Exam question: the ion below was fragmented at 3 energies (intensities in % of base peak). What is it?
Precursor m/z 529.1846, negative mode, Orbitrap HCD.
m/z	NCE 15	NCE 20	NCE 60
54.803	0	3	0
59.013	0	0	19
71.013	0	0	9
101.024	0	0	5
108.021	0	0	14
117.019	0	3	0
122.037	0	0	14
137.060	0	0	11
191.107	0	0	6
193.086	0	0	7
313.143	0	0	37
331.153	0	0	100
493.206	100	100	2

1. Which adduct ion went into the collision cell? [M+Cl]-
2. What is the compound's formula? C25H34O10
3. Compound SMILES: OCC1OC(OC(CCCCc2ccc(O)c(O)c2)CCc2ccc(O)c(O)c2)C(O)C(O)C1O
4. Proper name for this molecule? Rubranoside A
5. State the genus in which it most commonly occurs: Alnus
